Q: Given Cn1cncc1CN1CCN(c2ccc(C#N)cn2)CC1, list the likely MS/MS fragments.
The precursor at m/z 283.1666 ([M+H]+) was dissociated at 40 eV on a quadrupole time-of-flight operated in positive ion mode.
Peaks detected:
30-100%:
95.0608, 172.0876
5-30%:
83.0609, 103.0294, 146.0721
0-5%:
144.0568, 186.0905, 201.1140
